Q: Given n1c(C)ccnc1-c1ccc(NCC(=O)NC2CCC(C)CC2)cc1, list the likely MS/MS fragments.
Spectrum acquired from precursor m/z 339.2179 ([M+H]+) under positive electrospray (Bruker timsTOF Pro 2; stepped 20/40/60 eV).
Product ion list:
dominant (over 30%) at m/z 198.1035 [C12H12N3+]; 339.2187 [C20H27N4O+].
intermediate (5 to 30%) at m/z 169.0767 [C11H9N2+]; 171.0918 [C11H11N2+].
minor (up to 5%) at m/z 131.0618 [C8H7N2+]; 170.0815; 182.0833 [C12H10N2+]; 183.0802; 185.0955; 197.0952; 243.1243 [C13H15N4O+].
Ion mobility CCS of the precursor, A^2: 199.5
